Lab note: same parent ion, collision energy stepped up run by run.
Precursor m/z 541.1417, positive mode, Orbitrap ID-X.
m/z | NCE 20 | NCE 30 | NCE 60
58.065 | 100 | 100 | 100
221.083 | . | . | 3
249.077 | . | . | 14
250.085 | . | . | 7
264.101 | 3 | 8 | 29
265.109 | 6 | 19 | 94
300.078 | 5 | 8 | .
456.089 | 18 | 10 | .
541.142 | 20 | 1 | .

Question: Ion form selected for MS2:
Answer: [M+H]+
Question: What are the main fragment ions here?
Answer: 456.089 C21H19ClN5O3S+; 265.109 C15H13N4O+; 249.077 C14H9N4O+; 58.065 C3H8N+
Question: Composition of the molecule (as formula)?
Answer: C25H25ClN6O4S
Question: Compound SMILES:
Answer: COc1ccc(Cl)c(Nc2nc3ccccc3nc2NS(=O)(=O)c2cccc(NC(=O)C(C)(C)N)c2)c1
Question: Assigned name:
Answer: Pilaralisib
